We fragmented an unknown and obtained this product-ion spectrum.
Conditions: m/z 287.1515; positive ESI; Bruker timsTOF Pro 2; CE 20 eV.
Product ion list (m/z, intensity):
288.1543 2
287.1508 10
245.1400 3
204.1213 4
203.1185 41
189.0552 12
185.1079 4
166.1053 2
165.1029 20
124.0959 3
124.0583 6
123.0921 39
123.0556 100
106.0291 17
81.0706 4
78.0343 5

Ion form [M+H]+; neutral M computed as 287.1515 - 1.0073 = 286.1442.
Formula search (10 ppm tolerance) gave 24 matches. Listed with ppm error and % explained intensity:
C12H19FN4O3 +0.4 ppm, 69%
C13H23N2O3P -1.4 ppm, 69%
C15H18N4O2 +4.4 ppm, 88%
C12H22N4O2S -7.4 ppm, 69%
C8H15FN10O +9.8 ppm, 88%
Tie-break: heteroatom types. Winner C15H18N4O2 (+4.4 ppm, RDBE 9); runner-up C8H15FN10O needs more element kinds.
My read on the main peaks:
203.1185 C12H15N2O+, loss of C3H4N2O
165.1029 C9H13N2O+, loss of C6H6N2O
123.0921 C7H11N2+, loss of C8H8N2O2
123.0556 C6H7N2O+, loss of C9H12N2O
106.0291 C6H4NO+, loss of C9H15N3O
Fragment-to-structure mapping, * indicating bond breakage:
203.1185 *C1(NC(=O)c2ccccn2)CCCCC1
165.1029 *C1(c2noc(C)n2)CCCCC1
123.0556 *NC(=O)c1ccccn1
106.0291 *C(=O)c1ccccn1
Solution: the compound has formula C15H18N4O2 and SMILES n1ccccc1C(=O)NC1(c2noc(C)n2)CCCCC1.
